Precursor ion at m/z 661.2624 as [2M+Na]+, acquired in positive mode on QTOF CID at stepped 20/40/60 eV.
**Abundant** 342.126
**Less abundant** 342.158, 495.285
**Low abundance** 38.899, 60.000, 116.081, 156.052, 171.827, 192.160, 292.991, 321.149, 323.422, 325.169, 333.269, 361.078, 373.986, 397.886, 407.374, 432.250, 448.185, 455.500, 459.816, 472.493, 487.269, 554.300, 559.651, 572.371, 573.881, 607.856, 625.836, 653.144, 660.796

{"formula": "C16H21N3O2S", "precursor_ion": "C32H42N6NaO4S2+", "rdbe": "8", "groups": "sulfonamide, benzene ring, pyrrolidine, pyrazole", "smiles": "Cc1cccc(C2CCCN2S(=O)(=O)c2ccnn2C)c1C"}
